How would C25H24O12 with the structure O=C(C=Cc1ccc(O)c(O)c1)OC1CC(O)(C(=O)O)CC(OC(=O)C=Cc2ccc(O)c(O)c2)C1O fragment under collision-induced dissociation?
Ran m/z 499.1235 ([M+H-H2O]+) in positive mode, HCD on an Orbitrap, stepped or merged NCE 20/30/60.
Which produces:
499.1225 81
319.0816 239
163.0389 999
145.0283 176
135.0439 203
117.0332 59
107.0489 23
95.0487 26
89.0383 54
